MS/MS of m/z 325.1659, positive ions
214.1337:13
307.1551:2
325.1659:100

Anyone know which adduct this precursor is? [M+H]+
Which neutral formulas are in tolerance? C18H20N4O2 (0.0 ppm), C10H22ClFN8O (-0.9 ppm), C13H23F3N4S (-2.9 ppm), C15H21FN4O3 (-3.5 ppm), C11H17FN10O (+4.8 ppm); 18 CHNOPSFCl formulas within 5 ppm
From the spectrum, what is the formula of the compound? C18H20N4O2
Which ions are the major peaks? 214.1337 C13H16N3+
Give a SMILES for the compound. O=C1CCC(C(=O)N2CCC(c3ccc4cccnc4n3)CC2)N1
Which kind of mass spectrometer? Orbitrap ID-X
Energy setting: 20% (normalized)
